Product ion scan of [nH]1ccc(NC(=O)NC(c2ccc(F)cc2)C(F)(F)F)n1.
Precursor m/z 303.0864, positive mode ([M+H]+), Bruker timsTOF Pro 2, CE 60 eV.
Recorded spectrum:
strong (>30%): 127.036
medium (5-30%): 82.040 [C3H4N3+] 110.035 [C4H4N3O+]
weak (<5%): 84.056 [C3H6N3+] 177.033 [C8H5F4+]
Ion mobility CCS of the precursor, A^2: 166.2
